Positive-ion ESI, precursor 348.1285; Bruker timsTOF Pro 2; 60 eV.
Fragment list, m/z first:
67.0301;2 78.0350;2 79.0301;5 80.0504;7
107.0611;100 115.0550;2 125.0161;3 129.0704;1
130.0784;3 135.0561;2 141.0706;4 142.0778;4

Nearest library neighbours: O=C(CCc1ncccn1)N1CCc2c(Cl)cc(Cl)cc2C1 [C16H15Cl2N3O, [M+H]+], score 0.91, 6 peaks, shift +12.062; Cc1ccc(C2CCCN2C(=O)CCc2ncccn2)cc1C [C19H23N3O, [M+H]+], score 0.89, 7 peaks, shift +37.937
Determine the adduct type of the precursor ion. [M+H]+
Which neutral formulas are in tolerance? C9H22ClN5O7 (+1.3 ppm), C18H19ClFN3O (+3.3 ppm), C13H25ClF2NO3P (-4.7 ppm), C15H17N5O5 (-5.0 ppm), C16H13N9O (-8.9 ppm); 71 CHNOPSFCl formulas within 10 ppm
Give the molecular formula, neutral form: C18H19ClFN3O
Identify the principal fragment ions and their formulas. 141.0706 C8H10FO+
Output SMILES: CC(C(=O)N1CCC(F)(c2ccccc2Cl)CC1)c1ncccn1
